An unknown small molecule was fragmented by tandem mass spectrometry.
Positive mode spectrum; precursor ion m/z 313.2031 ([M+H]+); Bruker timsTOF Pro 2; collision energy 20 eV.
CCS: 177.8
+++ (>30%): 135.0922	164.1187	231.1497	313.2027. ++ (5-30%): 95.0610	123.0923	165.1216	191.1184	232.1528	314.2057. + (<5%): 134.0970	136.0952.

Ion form [M+H]+; neutral M computed as 313.2031 - 1.0073 = 312.1958.
My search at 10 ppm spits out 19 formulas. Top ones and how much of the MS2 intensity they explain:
C15H25FN4O2 -1.1 ppm, 68%
C18H24N4O +2.6 ppm, 88%
C8H22F2N10O +3.9 ppm, 74%
C11H21FN10 +7.5 ppm, 84%
C15H28N4OS -8.2 ppm, 68%
Scoring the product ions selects C18H24N4O (mass error +2.6 ppm, RDBE 9).
Consistent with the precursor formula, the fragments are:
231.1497 C14H19N2O+, loss of C4H6N2
191.1184 C11H15N2O+, loss of C7H10N2
164.1187 C9H14N3+, loss of C9H11NO
135.0922 C8H11N2+, loss of C10H14N2O
123.0923 C7H11N2+, loss of C11H14N2O
Bond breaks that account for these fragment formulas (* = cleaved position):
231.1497 *C1CCCN1CC(=O)Nc1cc(C)cc(C)c1
191.1184 *CN(*)CC(=O)Nc1cc(C)cc(C)c1
164.1187 *CN1CCCC1c1ccnn1C
135.0922 *CCCC(*)c1ccnn1C
Here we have N-(3,5-dimethylphenyl)-2-[2-(1-methyl-1H-pyrazol-5-yl)pyrrolidin-1-yl]acetamide, C18H24N4O, whose SMILES is Cc1cc(C)cc(NC(=O)CN2CCCC2c2ccnn2C)c1.
